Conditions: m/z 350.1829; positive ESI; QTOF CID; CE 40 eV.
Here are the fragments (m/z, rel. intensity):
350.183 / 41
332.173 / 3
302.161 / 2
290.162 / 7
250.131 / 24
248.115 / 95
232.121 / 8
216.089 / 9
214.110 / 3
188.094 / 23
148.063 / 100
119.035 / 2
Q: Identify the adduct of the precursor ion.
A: [M+H]+
Q: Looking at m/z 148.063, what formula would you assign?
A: C6H6N5+
Q: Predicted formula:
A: C16H23N5O4
Q: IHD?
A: 8
Q: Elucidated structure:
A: COC(=O)C1(C)CN(c2ncnc3c2ncn3CC(C)(CO)CO)C1
